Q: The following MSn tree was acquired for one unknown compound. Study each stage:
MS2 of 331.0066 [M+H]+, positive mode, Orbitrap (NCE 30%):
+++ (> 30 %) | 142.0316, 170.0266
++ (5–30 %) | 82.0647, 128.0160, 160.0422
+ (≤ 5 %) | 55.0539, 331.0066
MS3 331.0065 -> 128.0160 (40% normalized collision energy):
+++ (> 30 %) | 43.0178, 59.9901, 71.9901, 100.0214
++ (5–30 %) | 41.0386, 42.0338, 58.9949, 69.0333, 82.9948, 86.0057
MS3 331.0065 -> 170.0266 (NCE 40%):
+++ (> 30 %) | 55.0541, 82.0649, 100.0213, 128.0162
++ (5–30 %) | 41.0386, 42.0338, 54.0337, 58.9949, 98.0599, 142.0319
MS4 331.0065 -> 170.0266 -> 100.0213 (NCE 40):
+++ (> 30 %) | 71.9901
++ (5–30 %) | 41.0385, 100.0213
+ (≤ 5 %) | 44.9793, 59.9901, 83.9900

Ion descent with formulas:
C13H13Cl2N2O2S+ -(C8H7Cl2NO)-> C5H6NOS+
C13H13Cl2N2O2S+ -(C6H5Cl2N)-> C7H8NO2S+ -(C3H2O2)-> C4H6NS+
Best-fit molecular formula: C13H12Cl2N2O2S
Suggested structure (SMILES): c1cc(Cl)cc(Cl)c1NC(=O)CSc1nc(C)c(C)o1
